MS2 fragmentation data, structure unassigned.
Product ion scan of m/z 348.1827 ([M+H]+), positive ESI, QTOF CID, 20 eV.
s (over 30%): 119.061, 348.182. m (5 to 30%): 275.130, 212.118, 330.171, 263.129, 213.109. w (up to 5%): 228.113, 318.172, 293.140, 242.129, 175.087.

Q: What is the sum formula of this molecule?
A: C20H21N5O
Q: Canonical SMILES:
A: Cn1cc(CNC2CCOC2c2nccn2-c2ccccc2)cc1C#N
Q: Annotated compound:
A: 1-methyl-4-({[(2S,3S)-2-(1-phenyl-1H-imidazol-2-yl)oxolan-3-yl]amino}methyl)-1H-pyrrole-2-carbonitrile
